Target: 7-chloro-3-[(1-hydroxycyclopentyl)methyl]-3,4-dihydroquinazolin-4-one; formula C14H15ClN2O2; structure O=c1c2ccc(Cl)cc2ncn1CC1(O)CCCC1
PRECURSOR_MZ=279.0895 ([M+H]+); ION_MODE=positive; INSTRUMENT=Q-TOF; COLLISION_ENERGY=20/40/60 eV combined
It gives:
- over 30%: 181.0175 [C8H6ClN2O+]; 279.0896 [C14H16ClN2O2+]
- 5 to 30%: 163.9927 [C8H3ClNO+]; 154.0064; 126.0111
- up to 5%: 163.0066 [C8H4ClN2+]; 135.9958; 138.0113; 99.0001; 111.0004; 90.0343
